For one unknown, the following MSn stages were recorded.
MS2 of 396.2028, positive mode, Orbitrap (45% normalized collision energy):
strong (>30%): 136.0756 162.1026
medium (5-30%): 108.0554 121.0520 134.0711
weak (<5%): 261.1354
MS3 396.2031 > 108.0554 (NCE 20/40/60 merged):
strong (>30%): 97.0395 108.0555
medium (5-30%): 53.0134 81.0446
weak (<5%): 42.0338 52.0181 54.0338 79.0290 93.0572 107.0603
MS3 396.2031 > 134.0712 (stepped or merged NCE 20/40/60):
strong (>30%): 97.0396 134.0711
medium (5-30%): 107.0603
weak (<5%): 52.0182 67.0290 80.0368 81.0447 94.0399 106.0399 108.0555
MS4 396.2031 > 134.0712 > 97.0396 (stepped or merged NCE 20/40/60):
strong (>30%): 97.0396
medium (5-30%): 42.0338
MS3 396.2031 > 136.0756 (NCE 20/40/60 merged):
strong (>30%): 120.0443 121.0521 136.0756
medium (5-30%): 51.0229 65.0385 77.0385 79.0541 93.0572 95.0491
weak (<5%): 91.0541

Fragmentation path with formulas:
C21H26N5O3+ -(C16H20N2O3)-> C5H6N3+
C21H26N5O3+ -(C14H18N2O3)-> C7H8N3+
C21H26N5O3+ -(C13H16N4O2)-> C8H10NO+
Q: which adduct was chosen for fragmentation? [M+H]+. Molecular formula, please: C21H25N5O3. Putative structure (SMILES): COc1ccccc1N1CC(C(=O)NC2CCCN(c3ncccn3)C2)CC1=O.
